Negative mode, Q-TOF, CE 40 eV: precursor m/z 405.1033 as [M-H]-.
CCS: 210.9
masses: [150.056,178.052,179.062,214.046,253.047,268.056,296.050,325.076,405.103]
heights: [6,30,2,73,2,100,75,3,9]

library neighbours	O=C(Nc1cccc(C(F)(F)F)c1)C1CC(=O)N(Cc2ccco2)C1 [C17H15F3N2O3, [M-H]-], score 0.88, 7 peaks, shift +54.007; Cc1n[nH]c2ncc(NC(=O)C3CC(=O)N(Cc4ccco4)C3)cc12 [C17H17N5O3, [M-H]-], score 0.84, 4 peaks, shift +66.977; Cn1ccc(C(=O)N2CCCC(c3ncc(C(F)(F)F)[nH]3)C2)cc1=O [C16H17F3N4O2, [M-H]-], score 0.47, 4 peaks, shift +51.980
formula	C21H18N4O3S
precursor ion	C21H17N4O3S-
fragments	296.050 C15H10N3O2S-, 268.056 C14H10N3OS-, 214.046 C11H8N3S-
rdbe	15
smiles	O=C(Nc1ccc(-c2cn3ccsc3n2)cc1)C1CC(=O)N(Cc2ccco2)C1
name	1-[(furan-2-yl)methyl]-N-(4-{imidazo[2,1-b][1,3]thiazol-6-yl}phenyl)-5-oxopyrrolidine-3-carboxamide
